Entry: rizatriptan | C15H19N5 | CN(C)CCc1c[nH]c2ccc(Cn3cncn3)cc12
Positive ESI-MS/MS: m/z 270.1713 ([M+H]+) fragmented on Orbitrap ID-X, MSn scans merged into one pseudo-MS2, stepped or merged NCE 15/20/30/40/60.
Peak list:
58.065	472	C3H8N+
89.038	43
91.054	71	C7H7+
115.054	158	C9H7+
116.062	41
117.057	52	C8H7N+
128.062	32	C10H8+
142.065	103	C10H8N+
143.073	424	C10H9N+
154.065	26	C11H8N+
156.081	169	C11H10N+
157.088	124	C11H11N+
158.096	999	C11H12N+
172.112	112	C12H14N+
201.138	593	C13H17N2+
225.113	40	C13H13N4+
